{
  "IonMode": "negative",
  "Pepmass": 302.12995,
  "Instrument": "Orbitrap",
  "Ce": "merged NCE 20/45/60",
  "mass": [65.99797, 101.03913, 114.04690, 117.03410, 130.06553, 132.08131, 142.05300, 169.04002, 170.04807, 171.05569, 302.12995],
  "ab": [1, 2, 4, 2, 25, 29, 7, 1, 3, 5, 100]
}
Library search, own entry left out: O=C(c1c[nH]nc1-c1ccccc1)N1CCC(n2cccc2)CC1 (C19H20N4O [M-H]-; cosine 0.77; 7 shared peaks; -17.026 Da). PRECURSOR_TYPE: [M-H]-. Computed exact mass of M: 303.1372. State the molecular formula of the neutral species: C19H17N3O. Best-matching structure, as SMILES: n1cc(C(=O)N2CC(C)c3ccccc32)c(-c2ccccc2)[nH]1. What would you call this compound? 3-methyl-1-(3-phenyl-1H-pyrazole-4-carbonyl)-2,3-dihydro-1H-indole.
